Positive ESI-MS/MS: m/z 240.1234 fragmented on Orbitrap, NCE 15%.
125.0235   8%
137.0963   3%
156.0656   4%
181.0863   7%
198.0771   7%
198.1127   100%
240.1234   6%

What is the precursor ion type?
[M+H]+
Formula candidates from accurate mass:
C12H17NO4 (+1.5 ppm), C10H19F2NOS (+2.4 ppm), C9H18FNO5 (-3.3 ppm), C13H13N5 (-4.1 ppm)
Formula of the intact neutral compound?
C12H17NO4
What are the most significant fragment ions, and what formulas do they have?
198.1127 C10H16NO3+; 181.0863 C10H13O3+; 125.0235 C6H5O3+
Pathway/superclass/class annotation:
Polyketides; Cyclic polyketides
Which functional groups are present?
amide; methoxy
Canonical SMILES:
COc1cc(C(NC(C)=O)C(C)C)oc(=O)c1
Compound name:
Campyrone C
Which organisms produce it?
Aspergillus niger
